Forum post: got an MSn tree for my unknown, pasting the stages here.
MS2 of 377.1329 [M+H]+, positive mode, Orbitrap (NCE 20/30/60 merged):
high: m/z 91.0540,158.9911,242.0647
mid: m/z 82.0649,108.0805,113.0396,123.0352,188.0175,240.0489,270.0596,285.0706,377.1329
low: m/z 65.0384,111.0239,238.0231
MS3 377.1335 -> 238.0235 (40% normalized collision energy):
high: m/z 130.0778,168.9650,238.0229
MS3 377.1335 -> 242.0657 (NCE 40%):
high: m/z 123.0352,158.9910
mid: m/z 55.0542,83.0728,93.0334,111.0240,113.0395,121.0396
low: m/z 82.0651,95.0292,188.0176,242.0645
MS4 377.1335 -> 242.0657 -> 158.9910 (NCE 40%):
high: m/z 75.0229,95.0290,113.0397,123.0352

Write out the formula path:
C19H22FN2O3S+ -(C8H9NO)-> C11H13FNO2S+ -(C5H9N)-> C6H4FO2S+
So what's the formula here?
C19H21FN2O3S
Which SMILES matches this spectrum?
O=C(NCc1ccccc1)C1CCN(S(=O)(=O)c2ccccc2F)CC1
